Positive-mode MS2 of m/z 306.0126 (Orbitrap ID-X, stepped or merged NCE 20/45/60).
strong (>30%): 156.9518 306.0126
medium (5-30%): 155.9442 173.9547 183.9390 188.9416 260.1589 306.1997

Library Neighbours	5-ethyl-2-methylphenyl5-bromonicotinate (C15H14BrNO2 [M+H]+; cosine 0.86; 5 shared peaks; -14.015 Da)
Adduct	[M+H]+
Neutral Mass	305.0051
Formula	C14H12BrNO2
Fragments	183.9390 C6H3BrNO+; 173.9547 C5H5BrNO+; 156.9518 C5H4BrN+; 155.9442 C5H3BrN+
Rdbe	9
Groups	ester; benzene ring; pyridine; aryl bromide
Smiles	c1(Br)cncc(C(=O)Oc2cccc(C)c2C)c1
